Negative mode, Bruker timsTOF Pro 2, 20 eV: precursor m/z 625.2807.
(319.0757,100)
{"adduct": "[2M-H]-", "neutral_mass": "313.1426", "formula": "C17H19N3O3", "precursor_ion": "C34H37N6O6-"}
